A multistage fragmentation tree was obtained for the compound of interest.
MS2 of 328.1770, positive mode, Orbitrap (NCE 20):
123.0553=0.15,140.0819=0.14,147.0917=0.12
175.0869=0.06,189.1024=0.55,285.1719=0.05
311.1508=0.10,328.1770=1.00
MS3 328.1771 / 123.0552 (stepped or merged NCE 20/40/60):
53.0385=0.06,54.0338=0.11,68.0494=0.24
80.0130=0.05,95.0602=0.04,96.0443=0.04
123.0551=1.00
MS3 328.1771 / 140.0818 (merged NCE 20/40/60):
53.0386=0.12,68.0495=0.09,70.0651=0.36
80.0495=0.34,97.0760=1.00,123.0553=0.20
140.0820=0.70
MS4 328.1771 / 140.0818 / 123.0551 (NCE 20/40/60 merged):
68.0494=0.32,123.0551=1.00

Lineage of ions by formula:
C17H22N5O2+, minus C11H15N3O gives C6H7N2O+
C17H22N5O2+, minus C11H12N2O gives C6H10N3O+, minus H3N gives C6H7N2O+
- What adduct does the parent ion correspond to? [M+H]+
- Give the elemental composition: C17H21N5O2
- Candidate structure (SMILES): O=c1ncc(CCNC(=O)C2C3CCC2(c2ccnn2C)C3)c[nH]1
